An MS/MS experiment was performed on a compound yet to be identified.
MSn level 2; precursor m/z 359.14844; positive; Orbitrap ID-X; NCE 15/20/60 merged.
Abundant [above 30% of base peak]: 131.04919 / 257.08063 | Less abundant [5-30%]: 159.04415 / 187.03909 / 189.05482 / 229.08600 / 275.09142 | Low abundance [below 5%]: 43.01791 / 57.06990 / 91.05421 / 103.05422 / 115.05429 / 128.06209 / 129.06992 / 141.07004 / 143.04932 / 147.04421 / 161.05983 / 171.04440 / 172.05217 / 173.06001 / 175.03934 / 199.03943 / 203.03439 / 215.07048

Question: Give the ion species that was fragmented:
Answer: [M+H]+
Question: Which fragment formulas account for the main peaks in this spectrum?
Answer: 257.08063 C15H13O4+; 229.08600 C14H13O3+; 131.04919 C9H7O+
Question: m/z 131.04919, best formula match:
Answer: C9H7O+
Question: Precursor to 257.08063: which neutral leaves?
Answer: C5H10O2
Question: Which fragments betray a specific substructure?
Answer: 57.06990 = butyl cation
Question: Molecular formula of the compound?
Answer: C20H22O6
Question: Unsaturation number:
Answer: 10
Question: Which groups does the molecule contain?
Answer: ester, methoxy, benzene ring
Question: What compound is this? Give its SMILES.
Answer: C=C1COC(c2c(OC)ccc3ccc(=O)oc23)C1OC(=O)CC(C)C
